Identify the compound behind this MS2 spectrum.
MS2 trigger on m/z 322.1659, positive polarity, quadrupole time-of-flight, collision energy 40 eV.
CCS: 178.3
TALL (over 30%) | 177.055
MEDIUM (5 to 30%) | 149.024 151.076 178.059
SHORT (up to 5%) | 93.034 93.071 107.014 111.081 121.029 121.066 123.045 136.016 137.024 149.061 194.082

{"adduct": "[M+H]+", "neutral_mass": "321.1576", "precursor_ion": "C17H24NO5+", "fragments": "177.055 C10H9O3+, 151.076 C9H11O2+, 149.024 C8H5O3+", "formula": "C17H23NO5", "rdbe": "7", "groups": "carboxylic acid; amide; benzene ring", "smiles": "CC(C)C(C)(CC(=O)O)NC(=O)c1ccc2c(c1)OCCCO2"}
